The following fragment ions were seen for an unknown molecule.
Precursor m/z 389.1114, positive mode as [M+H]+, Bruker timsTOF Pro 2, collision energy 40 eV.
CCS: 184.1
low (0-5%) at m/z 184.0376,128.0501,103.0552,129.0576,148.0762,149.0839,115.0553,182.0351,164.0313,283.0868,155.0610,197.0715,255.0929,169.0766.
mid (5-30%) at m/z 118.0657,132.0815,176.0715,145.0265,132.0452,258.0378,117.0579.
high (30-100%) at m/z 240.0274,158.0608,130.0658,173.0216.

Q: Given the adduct [M+H]+, what is the neutral mass? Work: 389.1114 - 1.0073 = 388.1041 Da.
Only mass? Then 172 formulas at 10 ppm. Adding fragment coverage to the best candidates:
C15H13FN8O4 -0.7 ppm, 100%
C20H15F3N2O3 +1.7 ppm, 99%
C18H12N8O3 +2.3 ppm, 100%
C20H15F3N2O3 or C18H12N8O3? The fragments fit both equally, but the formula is C20H15F3N2O3 (+1.7 ppm, RDBE 13).
Observed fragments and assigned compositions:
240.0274 C11H5F3NO2+, loss of C9H11NO
184.0376 C9H5F3N+, loss of C11H11NO3
145.0265 C7H4F3+, loss of C13H12N2O3
The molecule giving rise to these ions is O=C(c1cc(-c2ccccc2C(F)(F)F)on1)N1CC(CO)c2ccccc21 (C20H15F3N2O3).
